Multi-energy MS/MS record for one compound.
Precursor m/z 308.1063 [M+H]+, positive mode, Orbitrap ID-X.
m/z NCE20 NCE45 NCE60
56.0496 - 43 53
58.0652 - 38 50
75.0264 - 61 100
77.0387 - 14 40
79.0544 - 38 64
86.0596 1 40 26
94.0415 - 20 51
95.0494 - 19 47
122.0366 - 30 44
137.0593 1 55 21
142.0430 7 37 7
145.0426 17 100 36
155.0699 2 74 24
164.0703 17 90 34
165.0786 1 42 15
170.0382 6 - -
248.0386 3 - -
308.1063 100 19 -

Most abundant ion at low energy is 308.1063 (C14H18N3O3S+); at high energy it is 75.0264 (C3H7S+).
{"fragments": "165.0786 C9H11NO2+; 164.0703 C9H10NO2+; 145.0426 C5H9N2OS+; 142.0430 C5H8N3S+; 137.0593 C8H9O2+; 122.0366 C7H6O2+; 95.0494 C6H7O+; 94.0415 C6H6O+", "formula": "C14H17N3O3S", "smiles": "COc1ccc(C=NNC2=NC(=O)C(C)(C)S2)cc1OC"}
